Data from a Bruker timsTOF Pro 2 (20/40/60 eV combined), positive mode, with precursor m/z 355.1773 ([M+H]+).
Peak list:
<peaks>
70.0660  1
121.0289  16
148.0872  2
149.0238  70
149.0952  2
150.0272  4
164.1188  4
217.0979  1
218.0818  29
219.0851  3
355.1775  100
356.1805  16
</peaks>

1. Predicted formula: C19H22N4O3
2. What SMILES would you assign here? CC(C)c1cc(N2CCN(C(=O)c3ccc4c(c3)OCO4)CC2)ncn1
